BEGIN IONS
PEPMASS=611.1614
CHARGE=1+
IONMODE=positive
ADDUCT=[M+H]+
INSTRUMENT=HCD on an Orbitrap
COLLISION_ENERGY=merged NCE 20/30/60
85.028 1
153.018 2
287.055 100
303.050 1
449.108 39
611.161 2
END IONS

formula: C27H30O16
precursor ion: C27H31O16+
fragments: 449.108 C21H21O11+; 287.055 C15H11O6+
class: Flavonoid glycosides
smiles: O=c1cc(-c2ccc(OC3OC(CO)C(O)C(O)C3O)c(OC3OC(CO)C(O)C(O)C3O)c2)oc2cc(O)cc(O)c12
name: Luteolin 3',4'-di-O-beta-D-glucopyranoside
